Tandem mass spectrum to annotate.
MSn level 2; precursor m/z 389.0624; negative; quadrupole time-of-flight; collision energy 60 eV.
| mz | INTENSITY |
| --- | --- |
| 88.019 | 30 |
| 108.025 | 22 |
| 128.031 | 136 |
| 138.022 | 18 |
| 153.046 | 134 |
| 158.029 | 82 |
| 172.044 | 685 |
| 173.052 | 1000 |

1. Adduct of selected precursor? [M-H]-
2. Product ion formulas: 173.052 C10H6FN2-; 153.046 C10H5N2-
3. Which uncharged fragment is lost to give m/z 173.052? C8H6ClFN2O2
4. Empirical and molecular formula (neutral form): C18H13ClF2N4O2
5. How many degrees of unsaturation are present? 13
6. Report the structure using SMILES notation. Cc1cc(C(=O)Nc2ccc(C(N)=O)c(Cl)c2)nn1-c1ccc(F)cc1F
7. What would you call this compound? N-(4-carbamoyl-3-chlorophenyl)-1-(2,4-difluorophenyl)-5-methyl-1H-pyrazole-3-carboxamide
